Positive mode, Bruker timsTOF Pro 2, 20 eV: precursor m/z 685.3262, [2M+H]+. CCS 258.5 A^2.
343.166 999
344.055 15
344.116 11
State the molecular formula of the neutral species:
C19H22N2O4
Any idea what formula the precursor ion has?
C38H45N4O8+
Peak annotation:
343.166 C19H23N2O4+
